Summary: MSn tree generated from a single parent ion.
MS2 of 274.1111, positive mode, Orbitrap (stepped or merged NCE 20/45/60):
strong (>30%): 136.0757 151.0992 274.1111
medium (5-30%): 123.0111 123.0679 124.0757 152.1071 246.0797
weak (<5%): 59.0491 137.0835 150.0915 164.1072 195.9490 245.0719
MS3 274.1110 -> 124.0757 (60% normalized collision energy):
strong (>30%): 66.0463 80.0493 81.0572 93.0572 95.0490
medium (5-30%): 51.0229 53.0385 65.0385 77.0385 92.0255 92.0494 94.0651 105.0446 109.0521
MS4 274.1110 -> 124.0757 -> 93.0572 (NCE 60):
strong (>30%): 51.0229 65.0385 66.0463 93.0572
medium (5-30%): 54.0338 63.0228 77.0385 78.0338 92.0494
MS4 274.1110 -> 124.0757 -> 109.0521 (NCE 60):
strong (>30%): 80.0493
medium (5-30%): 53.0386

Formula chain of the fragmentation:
C12H20NO4S+ -(C5H10O3S)-> C7H10NO+ -(CH3O)-> C6H7N+
C12H20NO4S+ -(C5H10O3S)-> C7H10NO+ -(CH3)-> C6H7NO+
{"adduct": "[M+H]+", "formula": "C12H19NO4S", "smiles": "CCN(CCCS(=O)(=O)O)c1cccc(OC)c1"}
